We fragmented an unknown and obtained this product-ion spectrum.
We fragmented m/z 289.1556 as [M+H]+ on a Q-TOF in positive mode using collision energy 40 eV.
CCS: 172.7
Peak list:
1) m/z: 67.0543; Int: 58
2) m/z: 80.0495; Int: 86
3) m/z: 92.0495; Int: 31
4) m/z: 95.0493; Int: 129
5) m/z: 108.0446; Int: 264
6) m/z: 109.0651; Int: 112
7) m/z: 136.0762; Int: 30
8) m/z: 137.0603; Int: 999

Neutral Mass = 288.1474
Precursor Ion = C16H21N2O3+
Fragments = 137.0603 C8H9O2+, 109.0651 C7H9O+, 108.0446 C6H6NO+, 95.0493 C6H7O+, 80.0495 C5H6N+
Formula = C16H20N2O3
Smiles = CCOc1ncccc1CNC(=O)c1c(C)oc(C)c1C
